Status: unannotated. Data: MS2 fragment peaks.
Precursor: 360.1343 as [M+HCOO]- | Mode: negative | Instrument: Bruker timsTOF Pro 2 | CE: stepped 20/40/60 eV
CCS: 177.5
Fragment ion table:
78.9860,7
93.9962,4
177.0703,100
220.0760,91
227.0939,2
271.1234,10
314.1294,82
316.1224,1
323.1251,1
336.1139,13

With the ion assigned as [M+HCOO]-, the free molecule has mass 360.1343 - 44.9982 = 315.1361.
Elemental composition C12H21N5O3S (-1.3 ppm, RDBE 5), picked from 35 formulas within 10 ppm.
Assign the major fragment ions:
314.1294 C12H20N5O3S-, loss of formic acid from the adduct (CH2O2)
220.0760 C7H14N3O3S-, loss of C6H8N2O2
177.0703 C6H13N2O2S-, loss of C7H9N3O3
93.9962 CH4NO2S-, loss of C12H18N4O3
78.9860 CH3O2S-, loss of C12H19N5O3
Substructure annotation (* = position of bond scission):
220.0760 *NC(=O)N1CCCN(S(C)(=O)=O)CC1
177.0703 *N1CCCN(S(C)(=O)=O)CC1
93.9962 *N(*)S(C)(=O)=O
78.9860 *S(C)(=O)=O
Output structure Cc1[nH]ncc1CNC(=O)N1CCCN(S(C)(=O)=O)CC1, formula C12H21N5O3S.
